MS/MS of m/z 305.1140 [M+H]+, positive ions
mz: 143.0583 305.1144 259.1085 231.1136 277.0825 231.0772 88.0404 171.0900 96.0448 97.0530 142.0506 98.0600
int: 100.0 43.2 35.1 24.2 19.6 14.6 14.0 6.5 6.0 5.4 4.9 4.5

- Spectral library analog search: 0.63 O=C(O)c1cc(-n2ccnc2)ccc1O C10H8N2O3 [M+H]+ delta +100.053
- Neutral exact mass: 304.1059
- Molecular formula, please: C15H16N2O5
- Identify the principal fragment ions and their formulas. 277.0825 C13H13N2O5+; 259.1085 C14H15N2O3+; 231.1136 C13H15N2O2+; 231.0772 C12H11N2O3+; 142.0506 C6H8NO3+; 97.0530 C5H7NO+; 96.0448 C5H6NO+; 88.0404 C3H6NO2+
- From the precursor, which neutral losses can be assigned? C2H4 (ethylene) to 277.0825, CH2O2 (formic acid (or H2O + CO)) to 259.1085
- Canonical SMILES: CCOc1cc(C#N)ccc1OC1CCN(CC(=O)O)C1=O
- Instrument: Bruker timsTOF Pro 2
- Energy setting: 20 eV
- Collision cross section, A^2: 172.5
